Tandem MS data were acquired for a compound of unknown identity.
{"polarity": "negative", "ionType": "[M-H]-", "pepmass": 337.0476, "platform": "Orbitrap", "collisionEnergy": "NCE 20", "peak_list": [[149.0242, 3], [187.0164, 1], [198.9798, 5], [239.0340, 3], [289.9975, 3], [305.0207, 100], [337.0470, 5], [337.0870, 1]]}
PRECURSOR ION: C16H14ClO6-
FRAGMENTS: 305.0207 C15H10ClO5-, 239.0340 C14H7O4-, 198.9798 C8H4ClO4-
FORMULA: C16H15ClO6
CLASS: Benzene and substituted derivatives / Benzophenones
GROUPS: ketone, phenol, methoxy, benzene ring, aryl chloride
SMILES: COc1cc(O)c(C(=O)c2c(C)cc(O)cc2OC)c(O)c1Cl
NAME: Griseophenone B
